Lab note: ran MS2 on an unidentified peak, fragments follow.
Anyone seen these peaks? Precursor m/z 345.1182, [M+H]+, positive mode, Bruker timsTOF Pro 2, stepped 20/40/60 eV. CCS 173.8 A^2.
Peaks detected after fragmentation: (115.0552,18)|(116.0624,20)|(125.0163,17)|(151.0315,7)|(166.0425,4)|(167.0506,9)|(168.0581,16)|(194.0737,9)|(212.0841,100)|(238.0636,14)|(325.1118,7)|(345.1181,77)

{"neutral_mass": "344.1103", "precursor_ion": "C16H20ClF2N2O2+", "fragments": "325.1118 C16H19ClFN2O2+, 238.0636 C12H13ClNO2+, 212.0841 C11H15ClNO+, 116.0624 C9H8+", "neutral_losses": "FH (hydrogen fluoride) to 325.1118", "formula": "C16H19ClF2N2O2", "rdbe": "7", "groups": "urea, benzene ring, morpholine, aryl chloride", "smiles": "CC1C(c2cccc(Cl)c2)OCCN1C(=O)NC1CC1C(F)F"}
